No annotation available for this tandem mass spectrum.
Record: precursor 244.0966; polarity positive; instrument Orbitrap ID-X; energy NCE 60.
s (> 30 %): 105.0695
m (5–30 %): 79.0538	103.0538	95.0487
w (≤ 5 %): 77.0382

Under [M+H]+, neutral M equals 244.0966 - 1.0073 = 243.0893 Da.
Searched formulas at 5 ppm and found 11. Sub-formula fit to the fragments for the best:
C14H13NO3 -0.9 ppm, 100%
C9H14ClN5O +2.6 ppm, 100%
C8H14N5O2P +3.3 ppm, 100%
Coverage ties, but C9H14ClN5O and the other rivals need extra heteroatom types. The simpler C14H13NO3 is right (-0.9 ppm; RDBE 9).
Assign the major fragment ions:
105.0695 C8H9+, loss of C6H5NO3
103.0538 C8H7+, loss of C6H7NO3
79.0538 C6H7+, loss of C8H7NO3
Annotated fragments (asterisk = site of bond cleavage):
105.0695 *Cc1cccc(C)c1
103.0538 *Cc1cccc(C)c1
79.0538 *c1cccc(*)c1
The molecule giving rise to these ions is Cc1cccc(Cn2cccc(C(=O)O)c2=O)c1 (C14H13NO3).
